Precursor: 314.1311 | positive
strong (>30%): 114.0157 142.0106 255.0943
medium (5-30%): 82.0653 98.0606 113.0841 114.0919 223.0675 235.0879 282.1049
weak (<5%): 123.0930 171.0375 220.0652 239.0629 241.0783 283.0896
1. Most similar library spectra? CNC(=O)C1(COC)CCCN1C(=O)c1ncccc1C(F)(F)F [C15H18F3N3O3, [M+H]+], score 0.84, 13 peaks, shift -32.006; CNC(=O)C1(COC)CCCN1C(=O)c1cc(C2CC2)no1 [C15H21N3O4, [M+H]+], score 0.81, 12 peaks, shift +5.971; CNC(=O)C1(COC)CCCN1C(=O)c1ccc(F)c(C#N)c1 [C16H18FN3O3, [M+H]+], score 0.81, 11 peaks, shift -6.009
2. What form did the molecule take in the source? [M+H]+
3. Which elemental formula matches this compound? C14H17F2N3O3
4. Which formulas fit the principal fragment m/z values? 282.1049 C13H14F2N3O2+, 255.0943 C12H13F2N2O2+, 223.0675 C11H9F2N2O+, 142.0106 C6H2F2NO+, 114.0919 C6H12NO+, 114.0157 C5H2F2N+, 113.0841 C6H11NO+, 98.0606 C5H8NO+
5. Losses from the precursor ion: CH4O (methanol) to 282.1049
6. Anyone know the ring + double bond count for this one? 7
7. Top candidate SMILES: CNC(=O)C1(COC)CCCN1C(=O)c1ncc(F)cc1F
8. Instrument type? Bruker timsTOF Pro 2
9. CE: 20/40/60 eV combined
10. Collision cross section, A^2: 164.6
